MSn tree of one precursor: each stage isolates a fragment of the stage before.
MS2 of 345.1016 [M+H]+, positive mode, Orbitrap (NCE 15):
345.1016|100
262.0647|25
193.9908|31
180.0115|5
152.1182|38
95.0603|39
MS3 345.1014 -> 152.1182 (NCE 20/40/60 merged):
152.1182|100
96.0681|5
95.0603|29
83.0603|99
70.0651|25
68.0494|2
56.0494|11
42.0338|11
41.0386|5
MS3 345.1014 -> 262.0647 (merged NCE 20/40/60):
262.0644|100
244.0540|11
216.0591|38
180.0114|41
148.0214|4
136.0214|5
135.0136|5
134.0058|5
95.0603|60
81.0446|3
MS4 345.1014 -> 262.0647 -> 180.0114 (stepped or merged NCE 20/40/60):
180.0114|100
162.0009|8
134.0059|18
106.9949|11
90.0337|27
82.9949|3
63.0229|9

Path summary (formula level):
C16H17N4O3S+ -(C8H3NO3S)-> C8H14N3+
formula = C16H16N4O3S
smiles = C(=O)(c1cc2scc(C(=O)O)c2[nH]1)N(Cc1ccnn1C)C1CC1
